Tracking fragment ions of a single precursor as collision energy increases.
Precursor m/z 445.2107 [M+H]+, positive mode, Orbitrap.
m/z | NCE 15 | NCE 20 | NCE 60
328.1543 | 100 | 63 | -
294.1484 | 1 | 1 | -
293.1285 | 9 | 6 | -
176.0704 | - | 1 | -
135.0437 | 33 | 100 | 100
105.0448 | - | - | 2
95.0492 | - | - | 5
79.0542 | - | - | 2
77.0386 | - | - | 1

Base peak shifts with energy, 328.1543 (C19H22NO4+) first, then 135.0437 (C8H7O2+) at the top of the ramp.
FRAGMENTS	328.1543 C19H22NO4+, 135.0437 C8H7O2+
FORMULA	C27H28N2O4
SMILES	CCOc1ccc(C(CNC(=O)c2ccccc2OC)c2c[nH]c3ccccc23)cc1OC
